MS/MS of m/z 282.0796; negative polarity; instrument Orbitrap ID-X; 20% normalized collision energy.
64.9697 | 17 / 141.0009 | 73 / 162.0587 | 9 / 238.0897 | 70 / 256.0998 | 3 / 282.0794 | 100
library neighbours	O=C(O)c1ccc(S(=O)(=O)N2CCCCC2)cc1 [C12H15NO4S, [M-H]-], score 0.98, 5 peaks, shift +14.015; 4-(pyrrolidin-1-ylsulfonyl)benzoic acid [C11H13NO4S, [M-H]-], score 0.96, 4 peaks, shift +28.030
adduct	[M-H]-
formula	C13H17NO4S
neutral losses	CO2 (carbon dioxide) to 238.0897
rdbe	6
smiles	CC1CCCN(S(=O)(=O)c2ccc(C(=O)O)cc2)C1
